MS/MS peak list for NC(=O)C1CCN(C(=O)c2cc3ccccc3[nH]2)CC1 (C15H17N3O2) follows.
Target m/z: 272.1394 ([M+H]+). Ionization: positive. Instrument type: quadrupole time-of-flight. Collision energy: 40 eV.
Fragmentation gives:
small peaks [≤ 5 %]: 94.0648 [C6H8N+]. mid-size peaks [5–30 %]: 84.0806 [C5H10N+],89.0385,129.1027 [C6H13N2O+]. big peaks [> 30 %]: 112.0760 [C6H10NO+],116.0495 [C8H6N+],144.0447 [C9H6NO+].
CCS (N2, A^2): 161.8
